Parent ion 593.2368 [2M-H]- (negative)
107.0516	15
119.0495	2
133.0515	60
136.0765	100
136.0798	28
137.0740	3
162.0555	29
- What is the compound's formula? C15H15N5O2
- Precursor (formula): C30H29N10O4-
- Annotate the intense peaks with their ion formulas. 162.0555 C9H8NO2-; 136.0765 C8H10NO-; 133.0515 C6H5N4-; 107.0516 C7H7O-
- Compound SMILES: O=C(NCCc1cccc(O)c1)Nc1nc2ccccn2n1
- Instrument: Bruker timsTOF Pro 2
- Collision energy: 60 eV
- CCS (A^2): 220.9
